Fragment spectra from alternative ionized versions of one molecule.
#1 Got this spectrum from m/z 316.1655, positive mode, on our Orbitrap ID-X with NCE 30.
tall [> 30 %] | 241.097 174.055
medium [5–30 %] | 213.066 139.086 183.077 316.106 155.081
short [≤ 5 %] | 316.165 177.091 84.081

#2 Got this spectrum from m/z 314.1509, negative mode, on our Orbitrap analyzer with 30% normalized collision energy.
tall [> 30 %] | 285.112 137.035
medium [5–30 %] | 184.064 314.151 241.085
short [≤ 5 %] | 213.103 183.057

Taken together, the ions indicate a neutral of 315.1582 from 316.1655 as [M+H]+; 315.1582 from 314.1509 as [M-H]-.
1. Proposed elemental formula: C17H21N3O3
2. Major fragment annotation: from the [M-H]- precursor, 285.112 C15H15N3O3-; 184.064 C11H8N2O-
3. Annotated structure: CCOc1ccc(Nc2ncccc2C(=O)NCC(C)O)cc1
